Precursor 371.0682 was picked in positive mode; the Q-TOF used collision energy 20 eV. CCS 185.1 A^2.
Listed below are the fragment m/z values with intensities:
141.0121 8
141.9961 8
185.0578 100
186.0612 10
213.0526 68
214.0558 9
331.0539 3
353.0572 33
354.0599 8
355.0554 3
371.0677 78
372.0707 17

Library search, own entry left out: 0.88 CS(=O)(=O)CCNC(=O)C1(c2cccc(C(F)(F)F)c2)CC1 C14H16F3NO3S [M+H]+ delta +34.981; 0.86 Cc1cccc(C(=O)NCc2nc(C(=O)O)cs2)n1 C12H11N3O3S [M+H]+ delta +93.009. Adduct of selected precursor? [M+H]+. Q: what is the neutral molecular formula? C16H13F3N2O3S. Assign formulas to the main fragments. 353.0572 C16H12F3N2O2S+; 213.0526 C11H8F3O+; 185.0578 C10H8F3+. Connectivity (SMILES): c1(CNC(=O)C2(c3cccc(C(F)(F)F)c3)CC2)nc(C(=O)O)cs1.
